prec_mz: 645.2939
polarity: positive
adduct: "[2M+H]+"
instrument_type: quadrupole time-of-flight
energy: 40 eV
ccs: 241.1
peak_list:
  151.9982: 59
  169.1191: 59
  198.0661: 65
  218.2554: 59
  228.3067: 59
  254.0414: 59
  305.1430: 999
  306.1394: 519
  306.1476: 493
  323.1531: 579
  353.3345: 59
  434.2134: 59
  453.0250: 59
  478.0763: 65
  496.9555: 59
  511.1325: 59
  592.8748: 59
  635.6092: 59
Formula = C18H18N4O2
Rdbe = 12
Smiles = CCOc1ccc(C(=O)Nc2ccccc2-c2nncn2C)cc1
Name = 4-ethoxy-N-[2-(4-methyl-4H-1,2,4-triazol-3-yl)phenyl]benzamide
